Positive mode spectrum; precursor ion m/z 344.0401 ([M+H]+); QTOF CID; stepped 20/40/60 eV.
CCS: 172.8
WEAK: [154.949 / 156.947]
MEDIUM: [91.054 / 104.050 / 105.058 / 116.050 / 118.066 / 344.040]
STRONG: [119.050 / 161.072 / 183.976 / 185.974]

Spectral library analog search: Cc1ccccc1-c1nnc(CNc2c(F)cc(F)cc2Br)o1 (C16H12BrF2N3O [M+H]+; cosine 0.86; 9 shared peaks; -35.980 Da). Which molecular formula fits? C16H14BrN3O. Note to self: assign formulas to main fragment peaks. 183.976 C7H7BrN+; 161.072 C9H9N2O+; 154.949 C6H4Br+; 105.058 C7H7N+; 104.050 C7H6N+; 91.054 C7H7+. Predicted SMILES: c1(CNc2ccc(Br)cc2)nnc(-c2ccccc2C)o1. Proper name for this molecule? 4-bromo-N-{[5-(2-methylphenyl)-1,3,4-oxadiazol-2-yl]methyl}aniline.
